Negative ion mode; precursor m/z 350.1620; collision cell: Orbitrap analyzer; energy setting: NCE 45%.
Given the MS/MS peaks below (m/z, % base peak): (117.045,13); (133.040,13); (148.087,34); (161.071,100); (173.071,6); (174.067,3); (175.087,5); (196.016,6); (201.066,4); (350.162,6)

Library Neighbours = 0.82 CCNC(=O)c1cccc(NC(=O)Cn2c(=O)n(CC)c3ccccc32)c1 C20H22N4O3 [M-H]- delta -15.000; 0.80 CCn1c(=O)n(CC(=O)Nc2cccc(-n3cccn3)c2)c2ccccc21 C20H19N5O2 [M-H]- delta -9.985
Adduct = [M-H]-
Neutral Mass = 351.1695
Formula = C19H21N5O2
Groups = amide, benzene ring, imidazole, pyrimidine
Smiles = CCn1c(=O)n(CC(=O)Nc2cnc(CC3CC3)nc2)c2ccccc21
